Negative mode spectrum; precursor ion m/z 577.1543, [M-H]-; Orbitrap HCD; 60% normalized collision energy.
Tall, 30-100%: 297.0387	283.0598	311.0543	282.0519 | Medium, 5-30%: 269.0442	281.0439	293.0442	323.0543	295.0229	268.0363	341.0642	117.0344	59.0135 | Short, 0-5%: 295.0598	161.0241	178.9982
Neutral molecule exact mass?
578.1636
Possible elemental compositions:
C33H27N2O6P (+1.6 ppm), C27H30O14 (-3.4 ppm), C23H32ClF5N2O5S (-4.3 ppm); 395 CHNOPSFCl formulas within 5 ppm
Which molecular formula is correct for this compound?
C27H30O14
Fragmentation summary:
311.0543 C17H11O6-, 297.0387 C16H9O6-, 283.0598 C16H11O5-, 282.0519 C16H10O5-, 269.0442 C15H9O5-
Structural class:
Flavonoid glycosides
In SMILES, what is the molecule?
CC1OC(Oc2cc(O)c3c(=O)cc(-c4ccc(O)cc4)oc3c2C2OC(CO)C(O)C(O)C2O)C(O)C(O)C1O
